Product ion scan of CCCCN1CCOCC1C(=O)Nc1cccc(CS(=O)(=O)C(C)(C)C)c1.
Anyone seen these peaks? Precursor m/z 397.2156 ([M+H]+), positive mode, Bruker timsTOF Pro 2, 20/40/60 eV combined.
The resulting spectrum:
# Abundant, > 30 %
397.2165	142.1236
# Less abundant, 5–30 %
100.0764	86.0604
# Low abundance, ≤ 5 %
276.1830	112.1129
